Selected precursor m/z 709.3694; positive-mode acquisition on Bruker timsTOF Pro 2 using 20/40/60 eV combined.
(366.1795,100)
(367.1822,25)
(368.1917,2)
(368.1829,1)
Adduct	[2M+Na]+
Neutral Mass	343.1896
Formula	C19H25N3O3
